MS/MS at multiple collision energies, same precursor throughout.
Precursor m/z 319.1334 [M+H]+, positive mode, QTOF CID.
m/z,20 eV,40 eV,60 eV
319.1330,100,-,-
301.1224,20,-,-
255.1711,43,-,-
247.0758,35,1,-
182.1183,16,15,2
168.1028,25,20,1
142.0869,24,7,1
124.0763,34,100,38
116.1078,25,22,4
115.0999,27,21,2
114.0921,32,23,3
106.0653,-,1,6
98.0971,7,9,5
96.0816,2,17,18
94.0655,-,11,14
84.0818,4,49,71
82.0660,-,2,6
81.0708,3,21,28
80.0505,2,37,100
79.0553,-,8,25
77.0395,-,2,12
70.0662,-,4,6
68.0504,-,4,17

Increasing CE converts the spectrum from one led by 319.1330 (C13H23N2O5S+) to one led by 80.0505 (C5H6N+).
Question: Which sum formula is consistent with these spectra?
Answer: C13H22N2O5S
Question: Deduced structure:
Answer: CC1(C)CN(S(=O)(=O)N2C3CCC2C(C(=O)O)C3)CCO1
